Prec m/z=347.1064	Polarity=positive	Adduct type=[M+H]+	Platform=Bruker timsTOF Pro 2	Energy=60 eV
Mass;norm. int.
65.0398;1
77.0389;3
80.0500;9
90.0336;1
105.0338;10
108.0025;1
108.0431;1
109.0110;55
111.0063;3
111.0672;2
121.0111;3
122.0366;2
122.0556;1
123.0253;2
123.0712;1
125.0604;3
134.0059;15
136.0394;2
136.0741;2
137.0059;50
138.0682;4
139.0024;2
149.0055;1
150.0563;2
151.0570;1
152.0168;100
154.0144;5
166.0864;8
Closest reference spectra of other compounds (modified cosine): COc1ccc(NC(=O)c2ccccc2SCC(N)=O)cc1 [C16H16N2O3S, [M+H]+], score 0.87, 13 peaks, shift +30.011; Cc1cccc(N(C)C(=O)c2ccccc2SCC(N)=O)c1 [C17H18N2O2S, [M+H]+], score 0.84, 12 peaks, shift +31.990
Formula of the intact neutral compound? C17H18N2O4S
Annotate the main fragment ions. 152.0168 C7H6NOS+, 137.0059 C7H5OS+, 134.0059 C7H4NS+, 109.0110 C6H5S+, 105.0338 C7H5O+
Which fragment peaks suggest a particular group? 105.0338 = benzoyl; 77.0389 = phenyl
Assigned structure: COc1cc(NC(=O)c2ccccc2SCC(N)=O)cc(OC)c1
